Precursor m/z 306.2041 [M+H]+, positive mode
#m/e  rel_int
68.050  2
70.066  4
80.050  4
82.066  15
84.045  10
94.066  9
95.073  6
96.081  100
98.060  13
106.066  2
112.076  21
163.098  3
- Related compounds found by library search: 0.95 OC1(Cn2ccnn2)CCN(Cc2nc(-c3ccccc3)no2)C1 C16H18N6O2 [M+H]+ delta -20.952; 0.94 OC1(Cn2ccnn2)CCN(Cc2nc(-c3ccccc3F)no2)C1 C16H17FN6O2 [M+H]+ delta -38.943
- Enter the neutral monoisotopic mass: 305.1964
- What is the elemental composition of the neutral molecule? C14H23N7O
- Proposed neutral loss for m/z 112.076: C8H14N6
- Give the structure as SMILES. CC(C)Cn1ncnc1CN1CCC(O)(Cn2ccnn2)C1
- Instrument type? Bruker timsTOF Pro 2
- Which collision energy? 60 eV
- CCS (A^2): 171.0
